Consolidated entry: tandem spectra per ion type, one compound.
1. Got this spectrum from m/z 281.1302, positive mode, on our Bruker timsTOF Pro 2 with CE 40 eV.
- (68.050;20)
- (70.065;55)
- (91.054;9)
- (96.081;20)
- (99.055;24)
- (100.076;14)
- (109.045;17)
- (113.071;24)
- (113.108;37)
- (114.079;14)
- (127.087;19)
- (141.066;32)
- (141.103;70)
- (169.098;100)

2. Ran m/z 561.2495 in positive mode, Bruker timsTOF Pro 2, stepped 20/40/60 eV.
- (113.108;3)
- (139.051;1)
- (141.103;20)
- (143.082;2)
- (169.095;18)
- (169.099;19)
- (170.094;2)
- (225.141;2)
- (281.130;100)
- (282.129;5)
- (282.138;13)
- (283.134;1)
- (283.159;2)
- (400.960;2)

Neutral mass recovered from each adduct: 280.1229 from 281.1302 as [M+H]+, 280.1211 from 561.2495 as [2M+H]+.
{"formula": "C14H17FN2O3", "fragments": "from the [2M+H]+ precursor, 281.130 C14H18FN2O3+; 169.095 C8H13N2O2+; 141.103 C7H13N2O+", "smiles": "CCN1CCN(CCOc2ccc(F)cc2)C(=O)C1=O"}
